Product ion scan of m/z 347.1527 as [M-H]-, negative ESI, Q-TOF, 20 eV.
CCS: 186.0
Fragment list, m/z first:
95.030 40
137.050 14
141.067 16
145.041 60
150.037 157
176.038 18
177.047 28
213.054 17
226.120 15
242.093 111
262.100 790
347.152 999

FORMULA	C17H21FN4O3
PRECURSOR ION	C17H20FN4O3-
FRAGMENTS	262.100 C13H13FN3O2-, 242.093 C13H12N3O2-, 95.030 C6H4F-
SMILES	CCN(CC(=O)NC(C)C)C(=O)c1nn(-c2ccccc2F)cc1O
